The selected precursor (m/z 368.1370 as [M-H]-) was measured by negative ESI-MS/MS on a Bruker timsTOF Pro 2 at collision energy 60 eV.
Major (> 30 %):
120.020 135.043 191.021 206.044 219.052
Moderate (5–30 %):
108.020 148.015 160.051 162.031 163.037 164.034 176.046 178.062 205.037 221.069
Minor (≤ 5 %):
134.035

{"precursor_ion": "C18H18N5O4-", "fragments": "221.069 C9H9N4O3-, 219.052 C9H7N4O3-, 205.037 C8H5N4O3-, 191.021 C7H3N4O3-, 176.046 C8H6N3O2-, 162.031 C7H4N3O2-", "formula": "C18H19N5O4", "rdbe": "12", "smiles": "Cc1cccc(C)c1NC(=O)CCc1nc2c(=O)[nH]c(=O)n(C)c2nc1O", "name": "N-(2,6-dimethylphenyl)-3-(7-hydroxy-1-methyl-2,4-dioxo-1,2,3,4-tetrahydropteridin-6-yl)propanamide"}
